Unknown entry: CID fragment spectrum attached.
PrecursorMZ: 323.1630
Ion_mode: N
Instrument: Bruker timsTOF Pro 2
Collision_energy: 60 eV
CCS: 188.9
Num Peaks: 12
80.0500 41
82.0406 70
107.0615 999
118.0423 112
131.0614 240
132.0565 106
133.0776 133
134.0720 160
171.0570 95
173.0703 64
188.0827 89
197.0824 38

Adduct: [M-H]-
Neutral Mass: 324.1699
Precursor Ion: C17H19N6O-
Fragments: 188.0827 C10H10N3O-; 171.0570 C10H7N2O-; 134.0720 C7H8N3-; 133.0776 C8H9N2-; 132.0565 C7H6N3-; 131.0614 C8H7N2-; 118.0423 C6H4N3-; 107.0615 C6H7N2-
Formula: C17H20N6O
Rdbe: 11
Groups: tertiary amine; pyridine; piperidine; pyrimidine
Name: 7-methyl-2-{[2-(4H-1,2,4-triazol-3-yl)piperidin-1-yl]methyl}-4H-pyrido[1,2-a]pyrimidin-4-one
Smiles: Cc1ccc2nc(CN3CCCCC3c3nnc[nH]3)cc(=O)n2c1
